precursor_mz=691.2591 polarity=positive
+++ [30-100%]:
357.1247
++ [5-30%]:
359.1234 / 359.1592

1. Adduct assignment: [2M+Na]+
2. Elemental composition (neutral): C17H22N2O3S
3. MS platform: Bruker timsTOF Pro 2
4. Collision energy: 40 eV
5. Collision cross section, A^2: 258.1
